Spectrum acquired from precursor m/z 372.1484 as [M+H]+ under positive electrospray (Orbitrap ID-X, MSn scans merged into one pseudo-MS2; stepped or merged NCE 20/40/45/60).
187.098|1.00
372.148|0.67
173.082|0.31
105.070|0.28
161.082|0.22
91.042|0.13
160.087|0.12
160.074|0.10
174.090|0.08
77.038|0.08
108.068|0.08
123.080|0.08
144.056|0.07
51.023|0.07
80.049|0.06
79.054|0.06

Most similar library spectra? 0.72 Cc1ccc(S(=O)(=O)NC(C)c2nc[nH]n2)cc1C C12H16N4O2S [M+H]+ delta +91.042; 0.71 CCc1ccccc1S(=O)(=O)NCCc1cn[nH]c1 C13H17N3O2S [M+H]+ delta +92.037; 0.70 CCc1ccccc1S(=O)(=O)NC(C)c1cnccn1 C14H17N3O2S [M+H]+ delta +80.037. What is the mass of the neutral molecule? 371.1416. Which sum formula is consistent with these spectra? C18H21N5O2S. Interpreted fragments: 187.098 C10H11N4+; 173.082 C9H9N4+; 161.082 C8H9N4+; 160.074 C8H8N4+; 105.070 C8H9+. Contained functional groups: sulfonamide, benzene ring. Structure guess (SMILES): c1cc(NCCNS(=O)(=O)c2cc(C)ccc2C)nnc1-n1cccc1.
